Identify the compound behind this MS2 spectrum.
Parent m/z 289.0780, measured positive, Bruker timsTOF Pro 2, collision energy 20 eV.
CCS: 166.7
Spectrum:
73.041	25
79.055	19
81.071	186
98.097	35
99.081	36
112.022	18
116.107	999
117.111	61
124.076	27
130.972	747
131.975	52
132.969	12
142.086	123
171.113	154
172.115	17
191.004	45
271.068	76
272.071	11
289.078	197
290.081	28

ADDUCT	[M+H]+
FORMULA	C12H17ClN2O2S
SMILES	O=C(NCc1ccc(Cl)s1)NC1CCC(CO)C1
NAME	1-[(5-chlorothiophen-2-yl)methyl]-3-[(1S,3R)-3-(hydroxymethyl)cyclopentyl]urea
